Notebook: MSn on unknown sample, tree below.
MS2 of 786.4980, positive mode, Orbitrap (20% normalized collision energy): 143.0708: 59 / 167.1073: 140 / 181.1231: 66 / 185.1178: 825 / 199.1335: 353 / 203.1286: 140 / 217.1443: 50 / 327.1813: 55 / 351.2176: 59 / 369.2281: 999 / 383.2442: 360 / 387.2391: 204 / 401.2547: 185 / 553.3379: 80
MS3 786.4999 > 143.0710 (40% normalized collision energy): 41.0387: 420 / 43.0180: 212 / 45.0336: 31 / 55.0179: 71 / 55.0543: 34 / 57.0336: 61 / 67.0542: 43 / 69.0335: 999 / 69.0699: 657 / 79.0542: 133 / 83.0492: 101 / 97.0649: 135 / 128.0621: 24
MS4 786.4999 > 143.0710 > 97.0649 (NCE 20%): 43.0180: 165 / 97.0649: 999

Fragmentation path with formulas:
C41H72NO13+ -(C34H61NO10)-> C7H11O3+ -(CH2O2)-> C6H9O+
1. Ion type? [M+NH4]+
2. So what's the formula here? C41H68O13
3. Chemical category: Tetracarboxylic acids and derivatives
4. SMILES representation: CCC(O)CC1CCC(C(C)C(=O)OC(C)CC2CCC(C(C)C(=O)OC(C)CC3CCC(C(C)C(=O)OC(C)CC4CCC(C(C)C(=O)O)O4)O3)O2)O1
